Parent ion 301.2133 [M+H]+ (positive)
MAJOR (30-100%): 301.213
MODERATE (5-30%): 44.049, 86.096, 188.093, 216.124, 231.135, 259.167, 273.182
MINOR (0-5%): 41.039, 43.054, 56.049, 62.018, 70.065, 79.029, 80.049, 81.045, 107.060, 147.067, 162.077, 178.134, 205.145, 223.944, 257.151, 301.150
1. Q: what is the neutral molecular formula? C16H24N6
2. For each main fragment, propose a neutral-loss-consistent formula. 273.182 C14H21N6+, 259.167 C13H19N6+, 231.135 C11H15N6+, 216.124 C11H14N5+, 188.093 C9H10N5+, 162.077 C7H8N5+, 86.096 C5H12N+, 44.049 C2H6N+
3. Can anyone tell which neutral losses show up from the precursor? C2H4 (ethylene) to 273.182, C3H6 (propene) to 259.167
4. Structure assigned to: 1-{3-CYCLOBUTYL-[1,2,4]TRIAZOLO[4,3-B]PYRIDAZIN-6-YL}-4-(PROPAN-2-YL)PIPERAZINE
5. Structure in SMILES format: CC(C)N1CCN(c2ccc3nnc(C4CCC4)n3n2)CC1
6. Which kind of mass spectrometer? Orbitrap ID-X
7. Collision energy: merged NCE 20/45/60
